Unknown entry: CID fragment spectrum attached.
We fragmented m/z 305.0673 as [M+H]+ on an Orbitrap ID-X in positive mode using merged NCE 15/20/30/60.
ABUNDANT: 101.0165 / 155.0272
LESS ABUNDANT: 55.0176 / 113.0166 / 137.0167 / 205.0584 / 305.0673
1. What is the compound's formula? C11H11F3N4OS
2. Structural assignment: FC(F)(F)c1cc(C)n(CCC(=O)Nc2nccs2)n1
